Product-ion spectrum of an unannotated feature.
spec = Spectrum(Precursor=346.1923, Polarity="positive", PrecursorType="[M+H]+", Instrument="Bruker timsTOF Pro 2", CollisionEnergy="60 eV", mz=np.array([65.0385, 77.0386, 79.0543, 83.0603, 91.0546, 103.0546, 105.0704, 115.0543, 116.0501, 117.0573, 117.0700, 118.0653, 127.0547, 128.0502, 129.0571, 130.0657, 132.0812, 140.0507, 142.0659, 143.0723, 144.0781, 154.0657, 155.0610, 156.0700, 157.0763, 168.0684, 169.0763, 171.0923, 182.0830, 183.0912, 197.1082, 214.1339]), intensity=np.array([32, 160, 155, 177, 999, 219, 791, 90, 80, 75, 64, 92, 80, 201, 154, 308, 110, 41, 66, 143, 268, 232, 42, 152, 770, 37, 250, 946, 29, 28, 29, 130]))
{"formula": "C22H23N3O", "smiles": "c1(CCC(=O)N2CCN(c3cncc4ccccc34)CC2)ccccc1"}
